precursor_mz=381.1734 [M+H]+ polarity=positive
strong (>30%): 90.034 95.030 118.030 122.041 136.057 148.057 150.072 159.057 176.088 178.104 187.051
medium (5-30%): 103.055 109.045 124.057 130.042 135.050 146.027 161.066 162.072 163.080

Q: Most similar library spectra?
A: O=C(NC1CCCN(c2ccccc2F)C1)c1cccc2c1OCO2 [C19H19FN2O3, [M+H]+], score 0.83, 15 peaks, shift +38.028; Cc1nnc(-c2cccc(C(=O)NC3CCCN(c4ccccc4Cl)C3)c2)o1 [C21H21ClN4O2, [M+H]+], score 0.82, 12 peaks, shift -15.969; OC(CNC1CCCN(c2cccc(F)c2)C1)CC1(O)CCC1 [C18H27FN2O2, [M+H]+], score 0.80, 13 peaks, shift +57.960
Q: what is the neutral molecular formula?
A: C21H21FN4O2
Q: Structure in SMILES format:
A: Cc1nnc(-c2cccc(C(=O)NC3CCCN(c4cccc(F)c4)C3)c2)o1
Q: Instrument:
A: Bruker timsTOF Pro 2
Q: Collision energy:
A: 60 eV
Q: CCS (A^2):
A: 199.6
